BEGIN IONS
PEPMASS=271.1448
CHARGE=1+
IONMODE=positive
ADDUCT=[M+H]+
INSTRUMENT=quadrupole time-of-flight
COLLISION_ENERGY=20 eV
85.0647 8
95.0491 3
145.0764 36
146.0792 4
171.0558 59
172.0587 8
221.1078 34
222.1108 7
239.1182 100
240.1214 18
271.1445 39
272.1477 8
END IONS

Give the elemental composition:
C16H18N2O2
Molecular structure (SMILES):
COC1(CC(=O)Nc2cc3ccccc3cn2)CCC1
